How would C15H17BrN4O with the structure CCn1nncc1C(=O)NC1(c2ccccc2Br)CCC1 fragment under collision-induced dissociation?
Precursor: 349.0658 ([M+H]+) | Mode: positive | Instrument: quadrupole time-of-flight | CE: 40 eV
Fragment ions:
68.013|83
70.040|21 (C2H4N3+)
85.040|55
98.072|14 (C4H8N3+)
113.046|46 (C3H5N4O+)
129.071|37 (C10H9+)
130.078|89 (C10H10+)
141.078|100 (C5H9N4O+)
Collision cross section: 172.1
